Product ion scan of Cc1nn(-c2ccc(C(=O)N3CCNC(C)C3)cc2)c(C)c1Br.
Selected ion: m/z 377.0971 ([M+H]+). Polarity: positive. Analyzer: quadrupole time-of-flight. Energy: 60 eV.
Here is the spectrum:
- 5-30%: 102.047, 128.050, 143.075
- above 30% of base peak: 129.058, 155.061, 169.077, 170.084, 199.088, 207.976, 249.003, 276.998
CCS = 190.8
